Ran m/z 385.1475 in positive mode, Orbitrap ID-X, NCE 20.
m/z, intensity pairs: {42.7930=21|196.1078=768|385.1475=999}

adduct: [M+H]+
candidate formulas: C17H19F3N4O3 (-1.8 ppm), C9H21ClF4N8O2 (-2.6 ppm), C12H22F2N6O4S (+2.8 ppm); 64 CHNOPSFCl formulas within 5 ppm
formula: C17H19F3N4O3
fragments: 196.1078 C9H14N3O2+
smiles: CN1C(=O)NC2(CCN(CC(=O)Nc3ccccc3C(F)(F)F)CC2)C1=O
